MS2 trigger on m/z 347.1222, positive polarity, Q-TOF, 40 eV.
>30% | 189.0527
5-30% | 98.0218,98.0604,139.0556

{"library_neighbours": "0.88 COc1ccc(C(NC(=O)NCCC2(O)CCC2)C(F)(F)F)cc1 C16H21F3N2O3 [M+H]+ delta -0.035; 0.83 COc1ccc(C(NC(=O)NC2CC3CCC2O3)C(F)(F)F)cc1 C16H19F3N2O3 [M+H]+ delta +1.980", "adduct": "[M+H]+", "formula": "C15H17F3N2O4", "precursor_ion": "C15H18F3N2O4+", "fragments": "189.0527 C9H8F3O+, 98.0604 C5H8NO+, 98.0218 C2H3F3N+", "smiles": "COc1ccc(C(NC(=O)NC2CC(C(=O)O)C2)C(F)(F)F)cc1"}
